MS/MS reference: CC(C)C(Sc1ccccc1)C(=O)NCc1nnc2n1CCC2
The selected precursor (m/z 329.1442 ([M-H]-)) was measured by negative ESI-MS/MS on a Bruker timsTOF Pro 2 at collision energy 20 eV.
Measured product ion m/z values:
109.012[1000]|122.020[96]|213.114[60]|329.143[752]
